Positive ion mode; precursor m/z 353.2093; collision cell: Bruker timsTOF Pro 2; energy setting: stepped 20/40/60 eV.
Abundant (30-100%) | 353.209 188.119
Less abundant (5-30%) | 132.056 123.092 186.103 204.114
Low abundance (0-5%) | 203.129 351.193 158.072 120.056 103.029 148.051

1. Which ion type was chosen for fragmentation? [M+H]+
2. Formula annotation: C19H24N6O
3. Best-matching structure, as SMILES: CC(c1nc(-c2ccc(N3CCCCC3)nc2)no1)c1c(C)n[nH]c1C
